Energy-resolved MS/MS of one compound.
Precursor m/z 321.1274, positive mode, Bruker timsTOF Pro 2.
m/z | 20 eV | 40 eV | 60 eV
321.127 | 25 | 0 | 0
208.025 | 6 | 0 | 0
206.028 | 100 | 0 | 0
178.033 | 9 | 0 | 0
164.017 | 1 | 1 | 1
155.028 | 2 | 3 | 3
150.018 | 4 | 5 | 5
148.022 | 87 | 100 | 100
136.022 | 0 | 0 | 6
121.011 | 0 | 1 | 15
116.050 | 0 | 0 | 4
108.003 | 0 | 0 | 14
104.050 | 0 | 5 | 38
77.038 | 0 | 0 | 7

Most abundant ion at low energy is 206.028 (C10H8NO2S+); at high energy it is 148.022 (C8H6NS+).
{"adduct": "[M+H]+", "formula": "C16H20N2O3S", "smiles": "CC1CN(C(=O)COCc2nc3ccccc3s2)CC(C)O1"}
